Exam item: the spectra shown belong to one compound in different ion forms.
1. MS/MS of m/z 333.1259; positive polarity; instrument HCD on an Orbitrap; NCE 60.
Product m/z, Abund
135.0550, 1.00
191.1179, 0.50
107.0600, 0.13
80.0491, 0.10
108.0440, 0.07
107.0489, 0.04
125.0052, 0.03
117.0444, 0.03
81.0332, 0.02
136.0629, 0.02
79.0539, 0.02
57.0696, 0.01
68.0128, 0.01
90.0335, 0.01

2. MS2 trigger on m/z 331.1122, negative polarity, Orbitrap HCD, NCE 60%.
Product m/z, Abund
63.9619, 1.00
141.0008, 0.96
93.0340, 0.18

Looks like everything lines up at 332.1186 from 333.1259 as [M+H]+, 332.1195 from 331.1122 as [M-H]- neutral.
1. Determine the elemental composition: C17H20N2O3S
2. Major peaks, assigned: from the [M-H]- precursor, 93.0340 C6H5O-, 63.9619 O2S-
3. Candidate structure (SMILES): CCCCOc1ccc(C=NNS(=O)(=O)c2ccccc2)cc1
